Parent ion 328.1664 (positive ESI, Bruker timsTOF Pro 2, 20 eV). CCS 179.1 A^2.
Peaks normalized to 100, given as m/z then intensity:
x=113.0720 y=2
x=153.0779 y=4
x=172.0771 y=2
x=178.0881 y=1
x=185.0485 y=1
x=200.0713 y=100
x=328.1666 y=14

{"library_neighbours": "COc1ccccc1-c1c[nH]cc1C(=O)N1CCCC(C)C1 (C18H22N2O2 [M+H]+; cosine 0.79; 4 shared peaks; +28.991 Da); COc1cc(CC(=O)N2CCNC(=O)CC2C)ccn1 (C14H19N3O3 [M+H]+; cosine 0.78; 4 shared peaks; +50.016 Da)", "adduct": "[M+H]+", "formula": "C18H21N3O3", "smiles": "COc1ccccc1-c1c[nH]cc1C(=O)N1CCN(C(C)=O)CC1"}
